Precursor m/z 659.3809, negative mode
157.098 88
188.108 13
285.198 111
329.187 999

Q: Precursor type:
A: [2M-H]-
Q: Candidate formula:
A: C19H26N2O3
Q: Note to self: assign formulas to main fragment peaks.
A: 329.187 C19H25N2O3-, 285.198 C18H25N2O-, 157.098 C7H13N2O2-
Q: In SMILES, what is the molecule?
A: O=C(O)CN1CCC(NC(=O)CC2CCCc3ccccc32)CC1
Q: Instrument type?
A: Bruker timsTOF Pro 2
Q: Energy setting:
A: 60 eV
Q: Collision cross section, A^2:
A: 256.7
